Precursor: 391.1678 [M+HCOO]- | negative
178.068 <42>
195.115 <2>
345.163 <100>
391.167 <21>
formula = C19H23FN2O3
precursor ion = C20H24FN2O5-
groups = urea; benzene ring; furan; aryl fluoride
smiles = N(Cc1oc2ccc(F)cc2c1C)C(=O)NC1CCOC(C2CC2)C1
instrument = Bruker timsTOF Pro 2
collision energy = 20 eV
ccs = 198.0
